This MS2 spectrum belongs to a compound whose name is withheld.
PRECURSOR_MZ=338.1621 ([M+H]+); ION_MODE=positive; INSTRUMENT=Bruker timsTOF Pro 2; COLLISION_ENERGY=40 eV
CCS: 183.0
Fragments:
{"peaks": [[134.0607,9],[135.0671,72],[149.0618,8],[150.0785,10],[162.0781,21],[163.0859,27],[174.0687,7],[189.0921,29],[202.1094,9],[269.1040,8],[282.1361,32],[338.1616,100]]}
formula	C18H19N5O2
groups	aniline nitrogen; benzene ring; pyrrolidine
smiles	Cc1nnc2ccc(N3CCCC3c3ccc4c(c3)OCCO4)nn12
